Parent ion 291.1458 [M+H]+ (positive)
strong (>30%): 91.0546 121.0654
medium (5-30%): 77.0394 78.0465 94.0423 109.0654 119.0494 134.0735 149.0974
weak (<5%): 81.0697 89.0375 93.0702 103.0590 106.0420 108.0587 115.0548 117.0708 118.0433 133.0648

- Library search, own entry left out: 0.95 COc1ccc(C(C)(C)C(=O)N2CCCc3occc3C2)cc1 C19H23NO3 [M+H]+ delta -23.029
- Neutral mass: 290.1379
- Formula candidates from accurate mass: C14H18N4O3 (+2.2 ppm), C11H22ClF3N2O (+4.3 ppm), C10H22F3N2O2P (+4.9 ppm), C8H19N8O2P (+5.7 ppm), C14H18F4N2 (-7.2 ppm); 18 CHNOPSFCl formulas within 10 ppm
- Neutral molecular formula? C14H18N4O3
- What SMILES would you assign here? COc1ccc(C(C)(C)C(=O)NCc2n[nH]c(=O)[nH]2)cc1
- MS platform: Bruker timsTOF Pro 2
- Which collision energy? 60 eV
- CCS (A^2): 172.3
